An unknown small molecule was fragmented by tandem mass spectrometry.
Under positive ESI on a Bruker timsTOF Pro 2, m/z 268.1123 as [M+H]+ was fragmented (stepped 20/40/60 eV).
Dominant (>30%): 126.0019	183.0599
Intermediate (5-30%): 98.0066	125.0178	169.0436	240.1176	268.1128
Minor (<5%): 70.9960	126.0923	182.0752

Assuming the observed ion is [M+H]+, M is 268.1123 - 1.0073 = 267.1050 Da.
Even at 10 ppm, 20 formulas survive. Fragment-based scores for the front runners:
C12H17N3O2S +3.3 ppm, 100%
C11H19ClFNO3 +4.8 ppm, 70%
C10H19FNO4P +5.4 ppm, 70%
C7H18ClN7S +6.5 ppm, 77%
Unlike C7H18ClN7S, C12H17N3O2S can explain m/z 240.1176, namely as C11H18N3OS+.
C12H17N3O2S (+3.3 ppm, RDBE 6) gives the best fit to the product ions.
Sub-formulas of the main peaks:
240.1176 C11H18N3OS+, loss of carbon monoxide (CO)
183.0599 C8H11N2OS+, loss of C4H7NO
169.0436 C7H9N2OS+, loss of C5H9NO
126.0019 C5H4NOS+, loss of C7H14N2O
98.0066 C4H4NS+, loss of C8H14N2O2
Likely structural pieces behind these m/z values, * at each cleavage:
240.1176 *C(CC)N(CCN(*)C)C(=O)c1cc(C)sn1
183.0599 *C(CC)N(*)C(=O)c1cc(C)sn1
169.0436 *CCN(*)C(=O)c1cc(C)sn1
126.0019 *C(=O)c1cc(C)sn1
Annotation: CCC1C(=O)N(C)CCN1C(=O)c1cc(C)sn1, C12H17N3O2S
